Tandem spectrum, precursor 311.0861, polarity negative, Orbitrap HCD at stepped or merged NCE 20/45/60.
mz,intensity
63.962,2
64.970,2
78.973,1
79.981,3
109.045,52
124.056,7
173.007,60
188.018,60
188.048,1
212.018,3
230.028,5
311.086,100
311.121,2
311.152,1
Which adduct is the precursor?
[M-H]-
Elemental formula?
C14H17FN2O3S
Assigned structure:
Cc1cc(F)ccc1S(=O)(=O)NCC(O)c1cccn1C
